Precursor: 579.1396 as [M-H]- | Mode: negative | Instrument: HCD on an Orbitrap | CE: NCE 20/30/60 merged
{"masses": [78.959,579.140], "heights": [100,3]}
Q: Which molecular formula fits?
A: C23H26FN6O9P
Q: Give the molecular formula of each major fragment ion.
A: 78.959 O3P-
Q: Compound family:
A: Aniline and substituted anilines
Q: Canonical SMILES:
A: COc1cc(Nc2ncc(F)c(Nc3ccc4c(n3)N(COP(=O)(O)O)C(=O)C(C)(C)O4)n2)cc(OC)c1OC
Q: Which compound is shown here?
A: Fostamatinib
